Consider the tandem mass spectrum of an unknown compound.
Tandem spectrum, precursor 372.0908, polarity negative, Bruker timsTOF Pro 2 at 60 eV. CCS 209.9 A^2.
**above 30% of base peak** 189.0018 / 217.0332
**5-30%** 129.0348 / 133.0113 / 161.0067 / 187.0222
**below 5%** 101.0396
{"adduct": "[M-H]-", "fragments": "217.0332 C12H9O2S-; 189.0018 C10H5O2S-; 187.0222 C11H7OS-; 161.0067 C9H5OS-", "formula": "C19H19NO5S", "name": "1-[5-(2,3-dihydro-1,4-benzodioxin-6-yl)thiophene-2-carbonyl]piperidine-3-carboxylic acid", "smiles": "O=C(O)C1CCCN(C(=O)c2ccc(-c3ccc4c(c3)OCCO4)s2)C1"}
